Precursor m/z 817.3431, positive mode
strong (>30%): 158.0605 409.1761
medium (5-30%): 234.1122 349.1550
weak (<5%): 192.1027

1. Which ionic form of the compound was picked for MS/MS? [2M+H]+
2. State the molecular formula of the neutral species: C23H24N2O5
3. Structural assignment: COc1cc2c(cc1OC)C(CC(=O)O)N(C(=O)c1cn(C)c3ccccc13)CC2
4. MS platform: Bruker timsTOF Pro 2
5. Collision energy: stepped 20/40/60 eV
6. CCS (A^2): 291.8
